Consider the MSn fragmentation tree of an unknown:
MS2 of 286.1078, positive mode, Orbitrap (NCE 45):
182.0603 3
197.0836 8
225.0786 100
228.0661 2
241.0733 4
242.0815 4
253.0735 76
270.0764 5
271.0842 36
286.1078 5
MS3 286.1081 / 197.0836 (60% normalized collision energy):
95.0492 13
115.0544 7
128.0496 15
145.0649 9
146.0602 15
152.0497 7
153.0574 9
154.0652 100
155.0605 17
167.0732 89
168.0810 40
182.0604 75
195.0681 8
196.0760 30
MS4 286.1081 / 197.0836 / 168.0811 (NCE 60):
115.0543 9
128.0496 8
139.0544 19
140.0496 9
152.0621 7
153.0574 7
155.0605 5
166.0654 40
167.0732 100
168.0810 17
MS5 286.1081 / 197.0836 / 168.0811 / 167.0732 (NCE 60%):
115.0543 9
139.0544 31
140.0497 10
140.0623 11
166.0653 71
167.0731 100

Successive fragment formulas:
C16H16NO4+, minus C3H5O3 gives C13H11NO+, minus CHO gives C12H10N+, minus H gives C12H9N+
What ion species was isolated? [M+H]+. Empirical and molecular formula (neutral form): C16H15NO4. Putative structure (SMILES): COc1cc2c(c(OC)c1O)c(=O)c1ccccc1n2C.
